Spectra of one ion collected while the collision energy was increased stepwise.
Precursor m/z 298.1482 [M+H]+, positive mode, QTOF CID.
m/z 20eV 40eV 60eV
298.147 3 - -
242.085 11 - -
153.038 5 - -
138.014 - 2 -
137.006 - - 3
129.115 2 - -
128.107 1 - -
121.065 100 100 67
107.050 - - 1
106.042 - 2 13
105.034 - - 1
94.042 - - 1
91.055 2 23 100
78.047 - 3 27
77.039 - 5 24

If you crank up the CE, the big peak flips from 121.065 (C8H9O+) to 91.055 (C7H7+).
Fragments	242.085 C11H16NO3S+; 121.065 C8H9O+; 106.042 C7H6O+; 91.055 C7H7+; 78.047 C6H6+; 77.039 C6H5+
Formula	C15H23NO3S
Smiles	COc1cccc(CS(=O)C(C)C(=O)NC(C)(C)C)c1
Name	N-tert-butyl-2-[(3-methoxyphenyl)methanesulfinyl]propanamide
